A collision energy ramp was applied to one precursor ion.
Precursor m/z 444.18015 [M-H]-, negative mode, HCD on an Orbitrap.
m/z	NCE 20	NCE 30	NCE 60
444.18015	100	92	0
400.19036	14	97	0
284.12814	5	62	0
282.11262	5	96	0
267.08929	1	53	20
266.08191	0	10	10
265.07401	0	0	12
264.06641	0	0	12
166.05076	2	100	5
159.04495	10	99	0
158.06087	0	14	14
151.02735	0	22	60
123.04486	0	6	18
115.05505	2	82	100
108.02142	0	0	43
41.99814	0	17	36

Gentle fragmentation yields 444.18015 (C27H26NO5-) as the main ion, while stronger fragmentation makes 115.05505 (C9H7-) the main ion.
Which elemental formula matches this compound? C27H27NO5. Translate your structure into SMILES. COc1ccc(C(=O)NC2(C(=O)O)Cc3ccccc3C2)cc1OCCc1cccc(C)c1.
